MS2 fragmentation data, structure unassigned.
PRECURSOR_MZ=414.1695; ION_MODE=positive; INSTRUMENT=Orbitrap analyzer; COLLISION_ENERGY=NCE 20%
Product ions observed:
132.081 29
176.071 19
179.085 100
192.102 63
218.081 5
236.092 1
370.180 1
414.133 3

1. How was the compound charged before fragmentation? [M+H]+
2. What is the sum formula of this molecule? C26H23NO4
3. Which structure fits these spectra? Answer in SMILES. O=C(O)CC1Cc2ccccc2CN1C(=O)OCC1c2ccccc2-c2ccccc21
